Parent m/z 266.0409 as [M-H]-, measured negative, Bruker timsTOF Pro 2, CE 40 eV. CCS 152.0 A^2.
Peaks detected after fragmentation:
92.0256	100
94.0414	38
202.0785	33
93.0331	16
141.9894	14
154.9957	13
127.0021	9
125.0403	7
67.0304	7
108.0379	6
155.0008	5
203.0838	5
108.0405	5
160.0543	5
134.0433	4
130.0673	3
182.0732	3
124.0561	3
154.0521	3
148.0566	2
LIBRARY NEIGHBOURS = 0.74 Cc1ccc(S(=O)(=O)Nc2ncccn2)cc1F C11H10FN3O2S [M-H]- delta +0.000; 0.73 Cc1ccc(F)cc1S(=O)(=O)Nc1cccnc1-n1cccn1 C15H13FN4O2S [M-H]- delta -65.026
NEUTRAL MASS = 267.0478
CANDIDATE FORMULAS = C11H10FN3O2S (+1.5 ppm), C11H13N3OS2 (-6.8 ppm), C11H7F2N3O3 (+9.8 ppm); 33 CHNOPSFCl formulas within 10 ppm
FORMULA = C11H10FN3O2S
FRAGMENTS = 127.0021 C6H4FS-, 94.0414 C4H4N3-, 92.0256 C4H2N3-
SMILES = c1ccc(S(=O)(=O)Nc2ncccn2)c(C)c1F
